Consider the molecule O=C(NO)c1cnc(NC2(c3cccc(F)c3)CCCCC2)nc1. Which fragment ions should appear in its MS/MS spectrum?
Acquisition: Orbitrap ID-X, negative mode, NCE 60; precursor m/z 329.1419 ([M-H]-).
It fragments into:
**S [over 30%]** 57.9930 92.0251 94.0407 108.0200 122.0358 152.0338
**M [5 to 30%]** 41.0141 41.9981 50.0032 65.0141 93.0330 108.0439 109.0279 121.0279 121.0768 135.0311
**W [up to 5%]** 40.0063 64.0063 90.0094 111.0198
